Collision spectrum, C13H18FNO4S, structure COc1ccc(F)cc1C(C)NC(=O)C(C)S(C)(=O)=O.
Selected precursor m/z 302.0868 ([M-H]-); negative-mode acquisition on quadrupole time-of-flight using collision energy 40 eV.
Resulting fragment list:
[
#1 109.0143: 2
#2 107.0174: 85 [C3H7O2S-]
#3 91.9936: 51 [C2H4O2S-]
#4 78.9861: 100 [CH3O2S-]
#5 73.9830: 9 [C2H2OS-]
#6 63.9615: 7 [O2S-]
]
CCS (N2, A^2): 166.6
